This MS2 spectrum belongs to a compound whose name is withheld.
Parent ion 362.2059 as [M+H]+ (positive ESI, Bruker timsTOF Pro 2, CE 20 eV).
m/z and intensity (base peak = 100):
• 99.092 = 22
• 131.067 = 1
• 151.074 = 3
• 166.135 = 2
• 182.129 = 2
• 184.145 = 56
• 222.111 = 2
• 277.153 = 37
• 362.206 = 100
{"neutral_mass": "361.1977", "fragments": "277.153 C13H20F3N2O+, 184.145 C9H18N3O+, 99.092 C5H11N2+", "formula": "C17H26F3N3O2", "rdbe": "5", "name": "N-(prop-2-en-1-yl)-2-{4-[3-(trifluoromethyl)cyclohexanecarbonyl]piperazin-1-yl}acetamide", "smiles": "C=CCNC(=O)CN1CCN(C(=O)C2CCCC(C(F)(F)F)C2)CC1"}
